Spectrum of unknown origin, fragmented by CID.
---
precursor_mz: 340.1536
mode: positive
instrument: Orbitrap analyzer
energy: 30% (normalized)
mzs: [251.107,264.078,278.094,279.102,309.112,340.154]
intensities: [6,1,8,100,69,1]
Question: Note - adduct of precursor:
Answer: [M+H]+
Question: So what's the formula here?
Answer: C20H21NO4
Question: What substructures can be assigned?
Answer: methoxy; tertiary amine; benzene ring
Question: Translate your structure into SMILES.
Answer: COc1cc2c(cc1OC)-c1c3c(cc4c1C(C2)N(C)CC4)OCO3
Question: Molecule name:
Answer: L-dicentrine
Question: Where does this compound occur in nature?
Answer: Stephania pierrei, Stephania abyssinica, Ocotea leucoxylon, among others
